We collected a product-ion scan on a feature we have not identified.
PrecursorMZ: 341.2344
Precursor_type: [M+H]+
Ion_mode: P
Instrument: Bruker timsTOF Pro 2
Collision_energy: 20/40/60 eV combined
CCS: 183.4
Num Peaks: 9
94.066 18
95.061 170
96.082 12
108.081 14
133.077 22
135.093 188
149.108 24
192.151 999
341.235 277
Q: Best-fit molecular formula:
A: C20H28N4O
Q: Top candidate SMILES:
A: Cc1ccc(C)c(NC(=O)C(C)N2CCC(Cc3cnn(C)c3)C2)c1
